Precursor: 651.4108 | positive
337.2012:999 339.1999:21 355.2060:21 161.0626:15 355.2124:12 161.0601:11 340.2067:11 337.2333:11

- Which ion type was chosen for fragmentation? [2M+Na]+
- From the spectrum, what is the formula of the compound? C18H26N4O
- Precursor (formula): C36H52N8NaO2+
- MS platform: Bruker timsTOF Pro 2
- Which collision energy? stepped 20/40/60 eV
- Collision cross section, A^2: 269.8
